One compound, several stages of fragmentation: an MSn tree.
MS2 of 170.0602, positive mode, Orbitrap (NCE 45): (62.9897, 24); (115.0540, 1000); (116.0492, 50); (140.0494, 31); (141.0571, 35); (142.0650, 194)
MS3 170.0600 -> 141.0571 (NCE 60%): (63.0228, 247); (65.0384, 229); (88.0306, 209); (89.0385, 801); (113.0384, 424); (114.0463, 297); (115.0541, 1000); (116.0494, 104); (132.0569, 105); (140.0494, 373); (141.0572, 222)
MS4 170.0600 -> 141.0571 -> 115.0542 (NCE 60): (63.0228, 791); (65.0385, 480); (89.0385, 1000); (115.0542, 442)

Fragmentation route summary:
C11H8NO+ -(CHO)-> C10H7N+ -(CN)-> C9H7+
State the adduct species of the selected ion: [M+H-H2O]+. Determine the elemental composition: C11H9NO2. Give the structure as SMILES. Cc1ccc2cccc(C(=O)O)c2n1.
